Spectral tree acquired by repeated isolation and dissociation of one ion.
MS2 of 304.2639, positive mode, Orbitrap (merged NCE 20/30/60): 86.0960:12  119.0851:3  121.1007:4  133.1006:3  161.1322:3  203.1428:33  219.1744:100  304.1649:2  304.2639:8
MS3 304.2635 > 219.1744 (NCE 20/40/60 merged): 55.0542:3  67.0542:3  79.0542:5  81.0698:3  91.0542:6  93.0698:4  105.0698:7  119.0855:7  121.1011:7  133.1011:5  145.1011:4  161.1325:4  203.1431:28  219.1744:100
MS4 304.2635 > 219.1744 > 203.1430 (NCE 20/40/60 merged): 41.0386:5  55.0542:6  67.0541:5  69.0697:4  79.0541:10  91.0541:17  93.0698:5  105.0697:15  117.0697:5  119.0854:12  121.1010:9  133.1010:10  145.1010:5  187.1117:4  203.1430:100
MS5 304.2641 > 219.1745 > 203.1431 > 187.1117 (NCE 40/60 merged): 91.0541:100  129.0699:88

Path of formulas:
C20H34NO+ -(C5H11N)-> C15H23O+ -(CH4)-> C14H19O+ -(CH4)-> C13H15O+
- So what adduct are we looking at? [M+H]+
- Best-fit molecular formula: C20H33NO
- Which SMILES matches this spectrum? CC(C)(C)c1cc(CN2CCCCC2)cc(C(C)(C)C)c1O
